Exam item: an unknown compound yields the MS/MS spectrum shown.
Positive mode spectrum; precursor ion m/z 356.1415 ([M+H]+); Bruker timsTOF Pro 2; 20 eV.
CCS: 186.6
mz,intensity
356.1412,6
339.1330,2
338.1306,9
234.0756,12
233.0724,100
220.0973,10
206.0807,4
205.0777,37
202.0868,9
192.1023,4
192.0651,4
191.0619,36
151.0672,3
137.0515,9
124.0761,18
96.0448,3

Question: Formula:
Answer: C19H18FN3O3
Question: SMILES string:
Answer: Cc1ccc(NC(=O)CCCc2nc(-c3ccc(F)cc3)no2)c(O)c1
